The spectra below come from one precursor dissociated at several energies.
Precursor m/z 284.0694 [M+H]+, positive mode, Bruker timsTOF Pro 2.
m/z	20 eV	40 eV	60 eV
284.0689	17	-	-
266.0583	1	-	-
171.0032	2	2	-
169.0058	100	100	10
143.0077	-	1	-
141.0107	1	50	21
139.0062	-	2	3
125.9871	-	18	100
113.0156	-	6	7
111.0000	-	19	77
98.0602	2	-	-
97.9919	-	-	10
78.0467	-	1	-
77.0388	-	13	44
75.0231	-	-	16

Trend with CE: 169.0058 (C8H6ClO2+) dominant early, 125.9871 (C6H3ClO+) dominant late.
- For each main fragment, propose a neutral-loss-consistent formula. 169.0058 C8H6ClO2+, 141.0107 C7H6ClO+, 125.9871 C6H3ClO+, 111.0000 C6H4Cl+, 97.9919 C5H3Cl+, 77.0388 C6H5+, 75.0231 C6H3+
- What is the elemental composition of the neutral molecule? C13H14ClNO4
- Annotated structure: COc1cc(C(=O)N2CCC(C(=O)O)C2)ccc1Cl
